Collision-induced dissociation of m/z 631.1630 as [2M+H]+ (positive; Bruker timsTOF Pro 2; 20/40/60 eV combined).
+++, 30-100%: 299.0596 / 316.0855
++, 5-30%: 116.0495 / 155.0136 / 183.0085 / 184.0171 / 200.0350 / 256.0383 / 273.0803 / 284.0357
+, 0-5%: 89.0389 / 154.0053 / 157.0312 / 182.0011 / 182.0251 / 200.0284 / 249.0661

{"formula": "C16H14ClN3O2", "fragments": "316.0855 C16H15ClN3O2+; 184.0171 C8H7ClNO2+; 116.0495 C8H6N+", "smiles": "COc1c(NCc2cccc(C#N)c2)cc(Cl)cc1C(N)=O", "name": "5-chloro-3-{[(3-cyanophenyl)methyl]amino}-2-methoxybenzamide"}
